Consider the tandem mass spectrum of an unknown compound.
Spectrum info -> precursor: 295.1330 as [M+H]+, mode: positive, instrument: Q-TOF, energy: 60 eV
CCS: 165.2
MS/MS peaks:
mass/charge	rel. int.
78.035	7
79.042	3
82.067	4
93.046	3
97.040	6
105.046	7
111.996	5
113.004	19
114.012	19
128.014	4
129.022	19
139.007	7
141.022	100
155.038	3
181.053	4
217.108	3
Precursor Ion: C14H20ClN4O+
Formula: C14H19ClN4O
Rdbe: 7
Groups: urea; pyridine; piperidine; aryl chloride
Smiles: CC(C)N1C(=O)NC2CN(c3ccncc3Cl)CCC21
